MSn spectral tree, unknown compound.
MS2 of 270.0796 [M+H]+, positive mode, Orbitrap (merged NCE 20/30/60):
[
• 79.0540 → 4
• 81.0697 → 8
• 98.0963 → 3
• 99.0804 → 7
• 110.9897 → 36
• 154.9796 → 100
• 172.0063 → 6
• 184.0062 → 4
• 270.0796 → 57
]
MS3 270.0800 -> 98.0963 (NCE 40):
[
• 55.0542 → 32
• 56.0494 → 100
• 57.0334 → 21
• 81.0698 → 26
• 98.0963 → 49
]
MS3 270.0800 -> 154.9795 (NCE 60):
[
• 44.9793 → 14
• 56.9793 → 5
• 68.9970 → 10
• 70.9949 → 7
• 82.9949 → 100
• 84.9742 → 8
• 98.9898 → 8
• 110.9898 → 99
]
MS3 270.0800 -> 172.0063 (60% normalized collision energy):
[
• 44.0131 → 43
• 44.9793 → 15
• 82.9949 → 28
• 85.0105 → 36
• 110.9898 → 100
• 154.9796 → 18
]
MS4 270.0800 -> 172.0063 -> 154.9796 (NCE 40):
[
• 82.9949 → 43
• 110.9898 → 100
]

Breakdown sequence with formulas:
C12H16NO4S+ -(C6H4O4S)-> C6H12N+
C12H16NO4S+ -(C6H13NO)-> C6H3O3S+
C12H16NO4S+ -(C6H10O)-> C6H6NO3S+ -(H3N)-> C6H3O3S+
Formula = C12H15NO4S
Smiles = O=C(O)c1ccc(C(=O)NCC2CCCOC2)s1
